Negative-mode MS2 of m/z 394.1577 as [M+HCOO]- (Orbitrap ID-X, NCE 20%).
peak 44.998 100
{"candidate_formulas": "C15H28ClN3O2S (+1.2 ppm), C18H21F2N3O2 (-2.0 ppm), C9H23F3N7O2P (-2.3 ppm), C11H26F2N3O5P (+4.8 ppm); 26 CHNOPSFCl formulas within 5 ppm", "formula": "C18H21F2N3O2", "smiles": "CC1(O)CN(C(=O)c2cn(C(C)(C)C)nc2-c2ccc(F)cc2F)C1"}
